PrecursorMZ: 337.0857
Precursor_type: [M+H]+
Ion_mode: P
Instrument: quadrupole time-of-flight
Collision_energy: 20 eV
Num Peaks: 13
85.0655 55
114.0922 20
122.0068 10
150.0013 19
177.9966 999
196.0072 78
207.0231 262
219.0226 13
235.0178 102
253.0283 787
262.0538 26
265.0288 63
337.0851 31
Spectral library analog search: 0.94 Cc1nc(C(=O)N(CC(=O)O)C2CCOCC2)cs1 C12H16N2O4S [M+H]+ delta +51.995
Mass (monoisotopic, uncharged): 336.0780
Predicted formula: C15H16N2O5S
Determine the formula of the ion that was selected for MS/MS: C15H17N2O5S+
Putative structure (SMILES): O=C(O)CN(C(=O)c1ncoc1-c1cccs1)C1CCOCC1
